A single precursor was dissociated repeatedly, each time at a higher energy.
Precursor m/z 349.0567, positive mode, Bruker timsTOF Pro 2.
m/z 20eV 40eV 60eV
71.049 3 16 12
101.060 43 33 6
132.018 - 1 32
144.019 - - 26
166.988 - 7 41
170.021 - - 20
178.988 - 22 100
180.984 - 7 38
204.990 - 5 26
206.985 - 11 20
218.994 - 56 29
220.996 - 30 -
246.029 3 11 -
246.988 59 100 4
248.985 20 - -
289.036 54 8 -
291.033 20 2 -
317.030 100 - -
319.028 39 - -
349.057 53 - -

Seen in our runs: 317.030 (C13H9ClF3N2O2+) tops the low-energy scan, 178.988 (C7H3ClF3+) tops the high-energy scan.
Ionized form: [M+H]+. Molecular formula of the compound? C14H12ClF3N2O3. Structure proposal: COC1(c2nnc(-c3ccc(C(F)(F)F)cc3Cl)o2)CCOC1.
